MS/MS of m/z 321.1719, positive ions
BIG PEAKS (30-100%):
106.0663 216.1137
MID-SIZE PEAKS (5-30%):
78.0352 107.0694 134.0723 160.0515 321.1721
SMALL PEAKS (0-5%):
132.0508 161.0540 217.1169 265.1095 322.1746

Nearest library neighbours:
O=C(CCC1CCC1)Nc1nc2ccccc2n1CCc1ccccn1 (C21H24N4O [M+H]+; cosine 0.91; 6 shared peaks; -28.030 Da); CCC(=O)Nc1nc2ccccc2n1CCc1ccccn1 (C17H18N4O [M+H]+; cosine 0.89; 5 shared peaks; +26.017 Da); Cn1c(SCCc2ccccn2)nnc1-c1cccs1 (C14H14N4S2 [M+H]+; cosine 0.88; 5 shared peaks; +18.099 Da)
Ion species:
[M+H]+
Neutral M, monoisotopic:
320.1637
Formulas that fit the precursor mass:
C19H20N4O (+2.8 ppm), C9H21FN10S (-2.9 ppm), C11H21F5N4O (+3.3 ppm), C15H25FO6 (+3.5 ppm); 29 CHNOPSFCl formulas within 10 ppm
Which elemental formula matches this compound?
C19H20N4O
What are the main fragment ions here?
216.1137 C12H14N3O+, 160.0515 C8H6N3O+, 134.0723 C7H8N3+, 106.0663 C7H8N+, 78.0352 C5H4N+
Predicted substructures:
amide, benzene ring, pyridine, imidazole
Which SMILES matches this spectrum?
c1ccc2c(c1)nc(NC(=O)CC1CC1)n2CCc1ccccn1
Library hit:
2-cyclopropyl-N-{1-[2-(pyridin-2-yl)ethyl]-1H-1,3-benzodiazol-2-yl}acetamide
MS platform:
Bruker timsTOF Pro 2
CE:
stepped 20/40/60 eV
CCS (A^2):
175.8
